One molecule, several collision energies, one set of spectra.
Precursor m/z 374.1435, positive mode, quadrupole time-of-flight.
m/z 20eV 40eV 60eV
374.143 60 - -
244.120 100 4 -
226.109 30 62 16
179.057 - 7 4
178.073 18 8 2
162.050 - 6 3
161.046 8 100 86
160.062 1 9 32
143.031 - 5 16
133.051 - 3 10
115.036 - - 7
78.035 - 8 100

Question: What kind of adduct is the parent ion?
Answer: [M+H]+
Question: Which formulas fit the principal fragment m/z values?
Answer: 226.109 C12H12N5+; 143.031 C7H5F2O+
Question: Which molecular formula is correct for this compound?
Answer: C18H17F2N5O2
Question: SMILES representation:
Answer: Cn1nnc2c(C(=O)NC3CCCC3Oc3cc(F)cc(F)c3)ccnc21
